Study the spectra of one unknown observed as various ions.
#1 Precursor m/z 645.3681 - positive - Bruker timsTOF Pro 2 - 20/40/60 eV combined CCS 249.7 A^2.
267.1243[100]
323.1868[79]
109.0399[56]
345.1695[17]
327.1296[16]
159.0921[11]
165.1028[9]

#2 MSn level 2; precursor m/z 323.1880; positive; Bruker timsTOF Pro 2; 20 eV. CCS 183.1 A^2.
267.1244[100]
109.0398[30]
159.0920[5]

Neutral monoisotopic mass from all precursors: 322.1804 from 645.3681 as [2M+H]+, 322.1807 from 323.1880 as [M+H]+.
Deduce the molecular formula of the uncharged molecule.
C19H22N4O
Assign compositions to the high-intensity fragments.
from the [M+H]+ precursor, 267.1244 C15H15N4O+; 159.0920 C10H11N2+; 109.0398 C5H5N2O+
Compound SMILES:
Cc1c(C(=O)NC2(c3cccc(C#N)c3)CC2)cnn1C(C)(C)C
